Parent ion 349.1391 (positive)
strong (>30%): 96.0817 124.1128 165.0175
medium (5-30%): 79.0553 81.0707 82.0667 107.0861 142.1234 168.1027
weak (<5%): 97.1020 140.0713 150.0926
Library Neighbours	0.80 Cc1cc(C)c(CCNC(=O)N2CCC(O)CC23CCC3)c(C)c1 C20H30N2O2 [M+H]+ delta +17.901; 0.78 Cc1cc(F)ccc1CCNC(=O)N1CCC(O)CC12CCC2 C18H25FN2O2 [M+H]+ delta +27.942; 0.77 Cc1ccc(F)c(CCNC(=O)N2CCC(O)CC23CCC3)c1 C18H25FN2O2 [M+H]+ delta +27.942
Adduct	[M+H]+
Neutral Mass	348.1308
Formula	C18H21FN2O2S
Smiles	CC1C(O)CC2CCC1N2C(=O)NCc1cc2cc(F)ccc2s1
Instrument	Bruker timsTOF Pro 2
Collision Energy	40 eV
Ccs	183.5
